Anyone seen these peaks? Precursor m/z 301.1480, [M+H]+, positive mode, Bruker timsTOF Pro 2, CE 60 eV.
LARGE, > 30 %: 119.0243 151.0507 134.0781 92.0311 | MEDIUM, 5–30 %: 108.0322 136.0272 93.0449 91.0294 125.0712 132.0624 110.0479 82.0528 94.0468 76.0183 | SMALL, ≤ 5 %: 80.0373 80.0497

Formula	C13H18F2N4O2
Rdbe	6
Name	3-[1-(2,2-difluoroethyl)pyrrolidin-3-yl]-1-(2-methoxypyridin-4-yl)urea
Smiles	COc1cc(NC(=O)NC2CCN(CC(F)F)C2)ccn1
